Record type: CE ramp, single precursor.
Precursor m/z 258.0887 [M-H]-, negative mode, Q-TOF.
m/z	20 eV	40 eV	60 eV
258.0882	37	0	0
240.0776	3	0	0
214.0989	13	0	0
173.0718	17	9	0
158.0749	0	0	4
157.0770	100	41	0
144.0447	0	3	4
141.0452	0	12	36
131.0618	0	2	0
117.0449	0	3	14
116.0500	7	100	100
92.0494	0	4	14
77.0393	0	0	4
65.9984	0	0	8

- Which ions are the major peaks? 214.0989 C12H12N3O-, 173.0718 C10H9N2O-, 157.0770 C10H9N2-, 141.0452 C9H5N2-
- From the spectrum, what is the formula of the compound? C13H13N3O3
- Predicted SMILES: Cc1nn(-c2ccccc2)cc1C(=O)NCC(=O)O
- What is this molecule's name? 2-[(3-methyl-1-phenyl-1H-pyrazol-4-yl)formamido]acetic acid
